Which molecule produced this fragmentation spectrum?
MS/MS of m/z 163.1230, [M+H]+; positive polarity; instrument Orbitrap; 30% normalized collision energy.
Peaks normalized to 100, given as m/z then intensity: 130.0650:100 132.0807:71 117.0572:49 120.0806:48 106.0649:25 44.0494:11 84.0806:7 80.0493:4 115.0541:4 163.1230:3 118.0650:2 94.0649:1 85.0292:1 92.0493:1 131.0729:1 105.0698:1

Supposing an [M+H]+ ion, M works out to 163.1230 - 1.0073 = 162.1157 Da.
Unique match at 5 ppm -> C10H14N2 (+0.2 ppm, RDBE = 5)
What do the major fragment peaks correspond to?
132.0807 C9H10N+, loss of methylamine (CH5N)
130.0650 C9H8N+, loss of CH7N
120.0806 C8H10N+, loss of C2H5N
117.0572 C8H7N+, loss of C2H8N
106.0649 C7H8N+, loss of C3H7N
84.0806 C5H10N+, loss of C5H5N
44.0494 C2H6N+, loss of C8H9N
Fragment-to-structure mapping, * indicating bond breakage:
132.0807 *CCC=Cc1cccnc1
130.0650 *CCC=Cc1cccnc1
120.0806 *CC=Cc1cccnc1
117.0572 *CC=Cc1cccnc1
Natural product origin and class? Alkaloids; Nicotinic acid alkaloids; Pyridine alkaloids
Verdict: Metanicotine, formula C10H14N2, SMILES C(CC=Cc1cccnc1)NC.
